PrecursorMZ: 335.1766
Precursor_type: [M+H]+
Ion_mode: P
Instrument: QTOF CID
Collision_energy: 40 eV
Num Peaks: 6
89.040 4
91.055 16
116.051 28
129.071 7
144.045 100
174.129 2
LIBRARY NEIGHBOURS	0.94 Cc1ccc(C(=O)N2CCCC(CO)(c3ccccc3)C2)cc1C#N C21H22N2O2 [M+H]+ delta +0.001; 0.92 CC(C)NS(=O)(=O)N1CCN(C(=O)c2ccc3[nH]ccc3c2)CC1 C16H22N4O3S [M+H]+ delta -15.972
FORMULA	C21H22N2O2
PRECURSOR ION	C21H23N2O2+
FRAGMENTS	144.045 C9H6NO+, 129.071 C10H9+, 116.051 C8H6N+, 91.055 C7H7+, 89.040 C7H5+
SMILES	c1cccc(CC2(CO)CCCN2C(=O)c2cccc(CC#N)c2)c1
NAME	2-{3-[2-benzyl-2-(hydroxymethyl)pyrrolidine-1-carbonyl]phenyl}acetonitrile
